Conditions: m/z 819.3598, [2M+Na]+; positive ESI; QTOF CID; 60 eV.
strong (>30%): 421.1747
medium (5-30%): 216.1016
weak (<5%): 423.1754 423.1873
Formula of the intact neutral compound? C22H26N2O5
Fragmentation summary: 216.1016 C13H14NO2+
Moieties: methoxy; urea; benzene ring
Give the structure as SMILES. COc1cc2c(cc1OC)CN(C(=O)NCCc1ccc3c(c1)OCCO3)CC2
